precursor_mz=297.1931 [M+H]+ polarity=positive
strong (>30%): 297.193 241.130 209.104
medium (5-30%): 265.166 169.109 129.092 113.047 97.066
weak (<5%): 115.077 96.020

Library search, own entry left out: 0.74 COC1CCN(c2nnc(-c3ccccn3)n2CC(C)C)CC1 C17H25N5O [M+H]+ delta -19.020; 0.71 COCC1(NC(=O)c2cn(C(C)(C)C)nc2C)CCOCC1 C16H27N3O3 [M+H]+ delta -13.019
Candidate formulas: C12H29N2O4P (-2.3 ppm), C14H24N4O3 (+3.3 ppm), C14H24F4N2 (-5.9 ppm), C13H28O7 (+7.8 ppm), C14H27ClF2N2 (+9.3 ppm); 13 CHNOPSFCl formulas within 10 ppm
Elemental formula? C14H24N4O3
Ion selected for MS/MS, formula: C14H25N4O3+
Assigned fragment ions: 265.166 C13H21N4O2+, 241.130 C10H17N4O3+, 209.104 C9H13N4O2+, 169.109 C7H13N4O+, 129.092 C7H13O2+, 113.047 C3H5N4O+, 97.066 C6H9O+
Structure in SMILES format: COCCC1(NC(=O)c2ncn(C(C)(C)C)n2)CCOC1
What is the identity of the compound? 1-tert-butyl-N-[3-(2-methoxyethyl)oxolan-3-yl]-1H-1,2,4-triazole-3-carboxamide
MS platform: Bruker timsTOF Pro 2
Which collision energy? 20 eV
CCS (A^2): 171.6
